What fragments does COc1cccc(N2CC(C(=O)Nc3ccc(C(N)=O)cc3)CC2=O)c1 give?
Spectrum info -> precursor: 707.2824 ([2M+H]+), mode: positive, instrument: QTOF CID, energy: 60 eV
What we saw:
dominant (> 30 %)	136.076 [C8H10NO+], 137.071 [C7H9N2O+], 202.050 [C11H8NO3+], 337.118 [C19H17N2O4+]
intermediate (5–30 %)	108.055
